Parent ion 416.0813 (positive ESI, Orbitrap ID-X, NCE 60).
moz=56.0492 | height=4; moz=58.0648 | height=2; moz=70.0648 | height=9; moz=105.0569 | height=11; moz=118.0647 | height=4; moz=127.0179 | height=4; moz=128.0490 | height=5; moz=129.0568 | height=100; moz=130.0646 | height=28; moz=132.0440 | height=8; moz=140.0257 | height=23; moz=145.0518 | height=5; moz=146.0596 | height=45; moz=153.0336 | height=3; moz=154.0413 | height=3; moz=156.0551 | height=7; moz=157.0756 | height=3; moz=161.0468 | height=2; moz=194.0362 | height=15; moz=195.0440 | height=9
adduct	[M+H]+
candidate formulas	C12H17Cl2F2N7O3 (+0.5 ppm), C12H22ClN5O5S2 (-2.6 ppm), C10H22Cl2F2N5O4P (-3.4 ppm), C20H18ClN3O3S (-4.1 ppm), C11H20F3NO10S (-4.8 ppm); 114 CHNOPSFCl formulas within 5 ppm
formula	C20H18ClN3O3S
precursor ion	C20H19ClN3O3S+
smiles	CN(C1CCN(c2ccccc2Cl)C1=O)S(=O)(=O)c1cccc2cnccc12
